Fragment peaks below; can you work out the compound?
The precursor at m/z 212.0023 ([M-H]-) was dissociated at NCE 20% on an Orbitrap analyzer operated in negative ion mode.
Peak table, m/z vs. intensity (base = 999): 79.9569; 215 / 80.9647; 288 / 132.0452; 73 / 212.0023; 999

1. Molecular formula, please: C8H7NO4S
2. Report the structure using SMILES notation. c1cccc2[nH]cc(OS(=O)(=O)O)c12
3. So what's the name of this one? Indoxyl sulfate
4. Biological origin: Persicaria tinctoria, Isatis tinctoria, Calanthe triplicata, among others
